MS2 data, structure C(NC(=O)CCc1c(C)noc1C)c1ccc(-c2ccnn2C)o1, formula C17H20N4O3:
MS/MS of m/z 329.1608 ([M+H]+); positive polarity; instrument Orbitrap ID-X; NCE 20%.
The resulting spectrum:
Peak m/z = 329.161,161.071,147.055,178.098,149.071
rel_int = 100,76,7,5,3
